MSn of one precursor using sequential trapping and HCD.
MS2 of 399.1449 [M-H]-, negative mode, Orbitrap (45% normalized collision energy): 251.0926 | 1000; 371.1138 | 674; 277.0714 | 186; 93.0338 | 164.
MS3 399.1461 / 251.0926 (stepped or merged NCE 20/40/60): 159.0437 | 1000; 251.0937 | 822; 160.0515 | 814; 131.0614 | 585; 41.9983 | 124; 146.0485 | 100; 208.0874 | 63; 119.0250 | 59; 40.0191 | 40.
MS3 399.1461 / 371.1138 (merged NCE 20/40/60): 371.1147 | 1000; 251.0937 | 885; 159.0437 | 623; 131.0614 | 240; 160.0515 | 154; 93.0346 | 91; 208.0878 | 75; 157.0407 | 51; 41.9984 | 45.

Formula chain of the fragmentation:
C23H19N4O3-, minus C9H8O2 gives C14H11N4O-
C23H19N4O3-, minus C2H4 gives C21H15N4O3-
formula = C23H20N4O3
smiles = CCOc1ccccc1C(=O)Nc1ccc(-n2c(C)nc3ncccc3c2=O)cc1
